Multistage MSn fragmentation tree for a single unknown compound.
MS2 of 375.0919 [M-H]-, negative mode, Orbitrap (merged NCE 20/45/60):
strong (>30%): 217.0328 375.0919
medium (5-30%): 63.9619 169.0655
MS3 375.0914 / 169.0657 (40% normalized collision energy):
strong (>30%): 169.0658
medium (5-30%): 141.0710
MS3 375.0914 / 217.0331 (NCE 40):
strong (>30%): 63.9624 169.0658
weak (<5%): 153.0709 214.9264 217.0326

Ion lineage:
C20H15N4O2S-, minus C8H6N4 gives C12H9O2S-
1. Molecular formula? C20H16N4O2S
2. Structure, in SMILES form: c1(-c2cccc(S(=O)(=O)Nc3cc(-c4cccnc4)[nH]n3)c2)ccccc1
